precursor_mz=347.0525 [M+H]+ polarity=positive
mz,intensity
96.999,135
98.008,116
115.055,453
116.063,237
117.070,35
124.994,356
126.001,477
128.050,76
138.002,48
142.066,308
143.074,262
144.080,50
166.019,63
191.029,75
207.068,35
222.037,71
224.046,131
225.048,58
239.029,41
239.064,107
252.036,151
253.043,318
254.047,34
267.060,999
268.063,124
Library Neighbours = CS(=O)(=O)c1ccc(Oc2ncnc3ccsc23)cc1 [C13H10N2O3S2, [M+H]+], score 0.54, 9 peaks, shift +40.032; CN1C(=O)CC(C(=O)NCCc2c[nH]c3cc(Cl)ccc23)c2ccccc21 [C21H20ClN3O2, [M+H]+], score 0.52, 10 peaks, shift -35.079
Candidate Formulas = C16H11F5OS (+0.4 ppm), C16H14N2O3S2 (+1.8 ppm), C8H15F5N2O3S2 (+2.3 ppm); 132 CHNOPSFCl formulas within 10 ppm
Formula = C16H14N2O3S2
Fragments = 267.060 C15H11N2OS+, 253.043 C14H9N2OS+, 115.055 C9H7+
Groups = sulfone; benzene ring; thiophene; pyrimidine
Name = 2-[1-(4-methanesulfonylphenyl)prop-1-en-2-yl]-3H,4H-thieno[2,3-d]pyrimidin-4-one
Smiles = CC(=Cc1ccc(S(C)(=O)=O)cc1)c1nc2sccc2c(=O)[nH]1
Instrument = Bruker timsTOF Pro 2
Collision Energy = 60 eV
Ccs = 190.4
